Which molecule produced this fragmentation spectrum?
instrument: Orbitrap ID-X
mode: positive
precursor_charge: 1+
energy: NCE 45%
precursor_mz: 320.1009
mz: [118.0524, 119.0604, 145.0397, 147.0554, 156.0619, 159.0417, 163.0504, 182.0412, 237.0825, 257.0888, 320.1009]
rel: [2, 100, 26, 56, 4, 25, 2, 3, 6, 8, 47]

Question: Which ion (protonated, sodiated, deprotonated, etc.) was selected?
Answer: [M+H]+
Question: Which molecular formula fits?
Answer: C16H12F3N3O
Question: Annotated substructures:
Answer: amide; benzene ring; pyridine; trifluoromethyl
Question: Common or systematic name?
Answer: N-{[3-(TRIFLUOROMETHYL)PHENYL]METHYL}-1H-PYRROLO[2,3-B]PYRIDINE-3-CARBOXAMIDE
Question: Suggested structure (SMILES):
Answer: c1ccc2c(C(=O)NCc3cccc(C(F)(F)F)c3)c[nH]c2n1
